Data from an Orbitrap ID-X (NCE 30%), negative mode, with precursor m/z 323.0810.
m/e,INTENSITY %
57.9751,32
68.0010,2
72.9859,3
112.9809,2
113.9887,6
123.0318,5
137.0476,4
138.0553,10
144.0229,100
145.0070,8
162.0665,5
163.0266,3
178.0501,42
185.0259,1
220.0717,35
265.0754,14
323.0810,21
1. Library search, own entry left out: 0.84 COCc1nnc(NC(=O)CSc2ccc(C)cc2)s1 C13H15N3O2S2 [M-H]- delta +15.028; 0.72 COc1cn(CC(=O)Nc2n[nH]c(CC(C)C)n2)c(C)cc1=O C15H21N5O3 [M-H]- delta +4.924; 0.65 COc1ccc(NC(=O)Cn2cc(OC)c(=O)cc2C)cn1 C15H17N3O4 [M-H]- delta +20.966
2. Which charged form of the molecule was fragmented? [M-H]-
3. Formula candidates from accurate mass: C14H9FN8O (-0.2 ppm), C16H12F4N2O (-0.9 ppm), C8H16F4N4O3S (+1.1 ppm), C13H16N4O4S (-2.9 ppm), C11H15F3N4O2S (+4.6 ppm); 37 CHNOPSFCl formulas within 5 ppm
4. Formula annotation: C13H16N4O4S
5. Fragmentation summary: 265.0754 C11H13N4O2S-; 178.0501 C9H8NO3-; 144.0229 C4H6N3OS-
6. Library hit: 2-(5-methoxy-2-methyl-4-oxopyridin-1(4H)-yl)-N-(5-(methoxymethyl)-1,3,4-thiadiazol-2-yl)acetamide
7. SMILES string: C(OC)c1nnc(NC(=O)Cn2cc(OC)c(=O)cc2C)s1
